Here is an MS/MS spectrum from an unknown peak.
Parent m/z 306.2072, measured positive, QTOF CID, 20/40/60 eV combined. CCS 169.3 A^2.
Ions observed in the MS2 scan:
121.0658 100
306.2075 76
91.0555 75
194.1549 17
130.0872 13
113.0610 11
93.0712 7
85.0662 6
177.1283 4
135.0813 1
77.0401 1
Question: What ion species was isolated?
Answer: [M+H]+
Question: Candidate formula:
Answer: C18H27NO3
Question: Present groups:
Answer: amide; methoxy; benzene ring
Question: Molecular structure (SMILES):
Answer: COc1ccccc1CC(NC(=O)C1CCCOC1)C(C)C
